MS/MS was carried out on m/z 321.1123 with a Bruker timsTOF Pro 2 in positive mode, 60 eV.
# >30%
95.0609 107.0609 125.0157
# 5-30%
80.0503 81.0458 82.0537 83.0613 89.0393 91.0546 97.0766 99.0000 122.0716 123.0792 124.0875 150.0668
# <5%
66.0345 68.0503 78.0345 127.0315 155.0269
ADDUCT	[M+H]+
FORMULA	C15H17ClN4O2
SMILES	COc1cccc(Cl)c1CNC(=O)NCc1ccnc(C)n1
